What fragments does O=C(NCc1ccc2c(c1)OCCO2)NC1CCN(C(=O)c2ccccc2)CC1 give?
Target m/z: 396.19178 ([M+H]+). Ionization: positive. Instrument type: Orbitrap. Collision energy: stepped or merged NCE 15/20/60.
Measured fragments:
strong (>30%): 149.05926
medium (5-30%): 105.03306 121.06439 123.04363
weak (<5%): 91.05382 93.06948 95.04873 205.13337
